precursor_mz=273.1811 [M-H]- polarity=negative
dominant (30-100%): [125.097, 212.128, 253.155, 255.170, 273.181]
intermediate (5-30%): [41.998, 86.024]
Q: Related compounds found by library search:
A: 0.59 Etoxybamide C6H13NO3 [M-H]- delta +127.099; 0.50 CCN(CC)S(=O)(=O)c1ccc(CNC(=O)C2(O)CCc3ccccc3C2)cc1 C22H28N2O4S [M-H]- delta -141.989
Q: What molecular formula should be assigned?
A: C13H26N2O4
Q: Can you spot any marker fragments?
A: 41.998 = cyanate
Q: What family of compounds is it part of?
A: Amines
Q: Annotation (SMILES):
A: O=C(CCCCCCCC(=O)NCCO)NCCO
Q: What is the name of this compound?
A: Adelmidrol
Q: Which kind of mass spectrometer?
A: Orbitrap ID-X
Q: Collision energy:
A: 30% (normalized)
